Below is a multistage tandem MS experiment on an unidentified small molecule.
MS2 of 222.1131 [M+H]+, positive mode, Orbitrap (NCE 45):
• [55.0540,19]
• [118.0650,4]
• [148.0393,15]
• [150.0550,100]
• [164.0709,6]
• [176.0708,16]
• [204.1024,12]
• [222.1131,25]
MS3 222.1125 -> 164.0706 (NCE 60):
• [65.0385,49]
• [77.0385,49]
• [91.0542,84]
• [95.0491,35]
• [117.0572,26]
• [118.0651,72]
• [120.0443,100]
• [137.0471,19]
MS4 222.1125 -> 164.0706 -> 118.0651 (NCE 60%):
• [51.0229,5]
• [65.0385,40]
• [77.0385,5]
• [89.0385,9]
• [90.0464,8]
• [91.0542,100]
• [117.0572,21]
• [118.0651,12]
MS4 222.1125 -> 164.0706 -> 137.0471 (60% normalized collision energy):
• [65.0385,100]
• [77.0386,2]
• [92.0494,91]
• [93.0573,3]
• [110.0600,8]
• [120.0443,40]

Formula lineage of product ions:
C12H16NO3+ -(C3H6O)-> C9H10NO2+ -(CH2O2)-> C8H8N+
C12H16NO3+ -(C3H6O)-> C9H10NO2+ -(C2H3)-> C7H7NO2+
So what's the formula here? C12H15NO3
Predicted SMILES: O=C(O)c1ccc(N2CCC(O)CC2)cc1
